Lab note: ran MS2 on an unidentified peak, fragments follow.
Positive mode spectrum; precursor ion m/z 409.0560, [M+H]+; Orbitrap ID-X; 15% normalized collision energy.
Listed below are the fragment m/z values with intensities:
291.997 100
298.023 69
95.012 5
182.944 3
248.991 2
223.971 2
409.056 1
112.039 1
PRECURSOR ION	C21H18BrN2O2+
FORMULA	C21H17BrN2O2
RDBE	14
NAME	N-[2-(4-bromophenyl)-2-(1H-indol-3-yl)ethyl]furan-2-carboxamide
SMILES	O=C(NCC(c1ccc(Br)cc1)c1c[nH]c2ccccc12)c1ccco1
